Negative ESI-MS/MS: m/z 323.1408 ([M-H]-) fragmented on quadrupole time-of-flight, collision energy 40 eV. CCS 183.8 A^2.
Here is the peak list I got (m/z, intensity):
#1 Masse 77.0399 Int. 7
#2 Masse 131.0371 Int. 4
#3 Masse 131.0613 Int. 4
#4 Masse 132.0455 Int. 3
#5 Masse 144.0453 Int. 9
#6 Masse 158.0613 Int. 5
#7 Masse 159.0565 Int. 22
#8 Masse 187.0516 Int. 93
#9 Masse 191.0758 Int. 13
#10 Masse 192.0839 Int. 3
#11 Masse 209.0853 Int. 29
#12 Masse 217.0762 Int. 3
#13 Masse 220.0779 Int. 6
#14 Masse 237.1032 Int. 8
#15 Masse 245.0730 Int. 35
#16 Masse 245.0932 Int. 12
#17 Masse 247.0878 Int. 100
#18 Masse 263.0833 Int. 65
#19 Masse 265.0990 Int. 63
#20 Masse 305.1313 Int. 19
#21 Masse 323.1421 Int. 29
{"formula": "C19H20N2O3", "smiles": "COC1CN(C(=O)c2ccc(C)c(NC(=O)c3ccccc3)c2)C1"}
